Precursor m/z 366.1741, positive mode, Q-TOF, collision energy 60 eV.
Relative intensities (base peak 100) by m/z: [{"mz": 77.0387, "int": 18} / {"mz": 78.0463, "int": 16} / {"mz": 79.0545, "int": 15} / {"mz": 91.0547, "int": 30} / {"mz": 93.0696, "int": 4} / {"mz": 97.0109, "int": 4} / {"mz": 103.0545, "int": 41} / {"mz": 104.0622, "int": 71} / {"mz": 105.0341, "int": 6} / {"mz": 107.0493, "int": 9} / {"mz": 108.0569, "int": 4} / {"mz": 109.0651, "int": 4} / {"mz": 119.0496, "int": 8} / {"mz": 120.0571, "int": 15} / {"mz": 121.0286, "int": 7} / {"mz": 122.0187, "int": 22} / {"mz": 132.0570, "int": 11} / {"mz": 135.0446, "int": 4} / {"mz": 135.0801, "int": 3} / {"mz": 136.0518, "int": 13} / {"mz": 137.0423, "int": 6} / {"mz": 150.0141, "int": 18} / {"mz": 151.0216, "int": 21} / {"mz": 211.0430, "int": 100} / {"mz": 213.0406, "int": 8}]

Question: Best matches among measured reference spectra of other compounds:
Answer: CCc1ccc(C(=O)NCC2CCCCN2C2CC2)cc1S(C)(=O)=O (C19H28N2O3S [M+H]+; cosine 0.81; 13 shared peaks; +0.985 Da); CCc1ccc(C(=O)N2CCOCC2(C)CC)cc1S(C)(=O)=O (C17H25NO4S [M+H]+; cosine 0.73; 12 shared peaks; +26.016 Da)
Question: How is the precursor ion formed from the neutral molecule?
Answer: [M+H]+
Question: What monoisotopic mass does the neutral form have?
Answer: 365.1661
Question: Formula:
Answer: C19H27NO4S
Question: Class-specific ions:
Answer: 91.0547 = benzyl/tropylium; 77.0387 = phenyl
Question: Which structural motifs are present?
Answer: amide; sulfone; benzene ring; piperidine
Question: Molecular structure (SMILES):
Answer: CCc1ccc(C(=O)N2CCC(OCC3CC3)CC2)cc1S(C)(=O)=O
